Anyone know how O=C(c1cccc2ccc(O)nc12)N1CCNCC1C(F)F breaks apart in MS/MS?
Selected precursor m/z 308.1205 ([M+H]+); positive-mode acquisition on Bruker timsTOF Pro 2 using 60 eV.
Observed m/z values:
172.040 15 C10H6NO2+
144.045 7
116.050 100 C5H7FNO+
89.039 44
Collision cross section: 165.5
